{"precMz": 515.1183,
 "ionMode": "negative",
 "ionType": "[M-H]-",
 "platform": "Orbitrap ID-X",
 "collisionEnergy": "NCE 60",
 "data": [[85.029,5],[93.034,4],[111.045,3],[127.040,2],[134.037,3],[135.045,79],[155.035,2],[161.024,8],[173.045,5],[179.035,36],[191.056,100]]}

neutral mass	516.1268
formula	C25H24O12
fragments	191.056 C7H11O6-, 179.035 C9H7O4-, 135.045 C8H7O2-
diagnostic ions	191.056 = quinate; 179.035 = caffeate
np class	Shikimates and Phenylpropanoids / Phenylpropanoids (C6-C3) / Cinnamic acids and derivatives
groups	carboxylic acid, ester, phenol, alcohol, benzene ring
name	Dicaffeoylquinic acid
smiles	O=C(C=Cc1ccc(O)c(O)c1)OC1CC(O)(C(=O)O)CC(OC(=O)C=Cc2ccc(O)c(O)c2)C1O
